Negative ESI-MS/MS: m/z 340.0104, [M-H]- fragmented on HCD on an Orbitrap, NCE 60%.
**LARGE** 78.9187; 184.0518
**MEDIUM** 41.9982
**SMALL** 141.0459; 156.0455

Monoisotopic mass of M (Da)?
341.0164
Any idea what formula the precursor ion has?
C16H11BrN3O-
Assign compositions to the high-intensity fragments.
184.0518 C10H6N3O-, 141.0459 C9H5N2-, 78.9187 Br-, 41.9982 CNO-
m/z 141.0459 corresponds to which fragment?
C9H5N2-
Which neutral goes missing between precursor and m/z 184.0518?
C6H5Br
Any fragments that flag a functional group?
78.9187 = bromide, 41.9982 = cyanate
Empirical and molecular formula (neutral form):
C16H12BrN3O
rdbe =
12
List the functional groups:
amide, benzene ring, pyrazole, aryl bromide
Propose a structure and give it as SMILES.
O=C(Nc1ccc(-c2ccn[nH]2)cc1)c1ccc(Br)cc1
